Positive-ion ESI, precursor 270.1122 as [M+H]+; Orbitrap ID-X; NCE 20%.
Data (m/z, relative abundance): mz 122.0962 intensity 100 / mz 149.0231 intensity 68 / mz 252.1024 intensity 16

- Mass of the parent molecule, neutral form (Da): 269.1052
- Determine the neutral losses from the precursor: H2O (water) to 252.1024
- Predicted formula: C16H15NO3
- Calc. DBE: 10
- functional_groups: carboxylic acid; amide; benzene ring
- Name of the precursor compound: Ftaxilide
- Best-matching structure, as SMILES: Cc1cccc(C)c1NC(=O)c1ccccc1C(=O)O
